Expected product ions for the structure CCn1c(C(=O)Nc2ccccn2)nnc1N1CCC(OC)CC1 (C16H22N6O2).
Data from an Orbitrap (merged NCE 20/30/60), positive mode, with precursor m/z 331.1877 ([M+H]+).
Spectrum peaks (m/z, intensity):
211.155; 1.00
331.187; 0.71
125.082; 0.71
179.129; 0.43
97.051; 0.34
121.039; 0.31
151.098; 0.23
123.066; 0.13
96.044; 0.13
109.076; 0.05
141.102; 0.04
299.161; 0.04
67.054; 0.03
55.054; 0.03
186.055; 0.03
183.124; 0.02
